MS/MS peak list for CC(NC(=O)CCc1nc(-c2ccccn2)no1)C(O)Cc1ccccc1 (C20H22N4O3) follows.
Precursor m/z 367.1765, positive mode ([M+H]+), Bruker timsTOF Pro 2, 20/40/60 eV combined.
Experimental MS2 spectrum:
mz,I(rel)
78.034,16
91.055,38
120.056,100
131.086,56
148.113,17
174.067,36
201.078,10
202.062,26
219.088,12
245.104,9
349.167,87
367.177,76
